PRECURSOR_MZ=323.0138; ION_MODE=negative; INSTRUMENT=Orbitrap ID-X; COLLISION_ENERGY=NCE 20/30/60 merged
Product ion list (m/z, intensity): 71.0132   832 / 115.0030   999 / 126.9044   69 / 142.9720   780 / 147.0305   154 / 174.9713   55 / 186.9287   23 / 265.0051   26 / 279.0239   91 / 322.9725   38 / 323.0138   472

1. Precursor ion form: [M-H]-
2. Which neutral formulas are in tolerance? C11H3F3N6O3 (-2.5 ppm), C14H10F2N2OS2 (+2.5 ppm), C15H13ClO4S (-3.8 ppm); 52 CHNOPSFCl formulas within 5 ppm
3. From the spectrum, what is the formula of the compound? C15H13ClO4S
4. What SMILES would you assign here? O=C1OC2C3CC(C2Sc2ccc(Cl)cc2)C(C(=O)O)C13
